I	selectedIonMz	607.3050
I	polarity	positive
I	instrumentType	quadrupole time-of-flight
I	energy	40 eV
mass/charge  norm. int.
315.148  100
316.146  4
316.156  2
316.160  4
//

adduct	[2M+Na]+
formula	C16H21FN2O2
